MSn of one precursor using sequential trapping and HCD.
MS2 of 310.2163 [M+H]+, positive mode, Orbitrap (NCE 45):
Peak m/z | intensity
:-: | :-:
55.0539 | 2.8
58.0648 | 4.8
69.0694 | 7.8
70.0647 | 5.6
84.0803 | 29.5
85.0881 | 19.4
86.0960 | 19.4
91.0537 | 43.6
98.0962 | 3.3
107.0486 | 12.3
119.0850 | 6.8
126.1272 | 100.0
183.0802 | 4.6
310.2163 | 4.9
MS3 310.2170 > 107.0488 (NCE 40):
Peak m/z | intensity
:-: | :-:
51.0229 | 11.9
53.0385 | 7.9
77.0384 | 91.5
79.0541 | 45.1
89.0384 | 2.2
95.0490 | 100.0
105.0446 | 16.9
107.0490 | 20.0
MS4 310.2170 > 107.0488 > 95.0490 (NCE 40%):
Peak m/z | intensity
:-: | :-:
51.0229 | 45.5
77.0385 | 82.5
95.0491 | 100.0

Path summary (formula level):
C21H28NO+ -(C14H21N)-> C7H7O+ -(C)-> C6H7O+
{"formula": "C21H27NO", "name": "Benproperine", "smiles": "CC(COc1ccccc1Cc1ccccc1)N1CCCCC1"}
